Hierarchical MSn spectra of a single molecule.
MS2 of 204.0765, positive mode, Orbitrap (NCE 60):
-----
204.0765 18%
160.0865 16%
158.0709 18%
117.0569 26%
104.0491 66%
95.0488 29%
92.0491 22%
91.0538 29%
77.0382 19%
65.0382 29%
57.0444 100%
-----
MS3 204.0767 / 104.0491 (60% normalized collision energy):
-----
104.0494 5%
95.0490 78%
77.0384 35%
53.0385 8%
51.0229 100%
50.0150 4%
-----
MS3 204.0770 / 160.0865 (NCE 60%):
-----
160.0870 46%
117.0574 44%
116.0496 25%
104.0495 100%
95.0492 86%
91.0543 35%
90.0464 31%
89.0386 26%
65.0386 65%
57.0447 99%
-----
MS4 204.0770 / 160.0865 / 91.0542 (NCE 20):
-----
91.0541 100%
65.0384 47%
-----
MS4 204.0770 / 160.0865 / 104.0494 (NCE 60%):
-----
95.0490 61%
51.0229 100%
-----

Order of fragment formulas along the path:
C10H10N3O2+, minus CO2 gives C9H10N3+, minus C2H4N2 gives C7H6N+
1. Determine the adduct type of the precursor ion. [M+H]+
2. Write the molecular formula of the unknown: C10H9N3O2
3. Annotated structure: Cn1ncnc1-c1ccc(C(=O)O)cc1
